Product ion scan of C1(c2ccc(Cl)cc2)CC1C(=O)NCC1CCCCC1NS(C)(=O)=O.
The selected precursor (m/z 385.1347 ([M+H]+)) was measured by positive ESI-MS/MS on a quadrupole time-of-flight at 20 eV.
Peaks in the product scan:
strong (>30%): 207.117 385.135 [C18H26ClN2O3S+] 290.131 [C17H21ClNO+] 179.026 [C10H8ClO+]
medium (5-30%): 112.112 [C7H14N+] 208.052 [C11H11ClNO+] 144.057
weak (<5%): 196.053 [C10H11ClNO+]
Ion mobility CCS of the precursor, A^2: 195.1
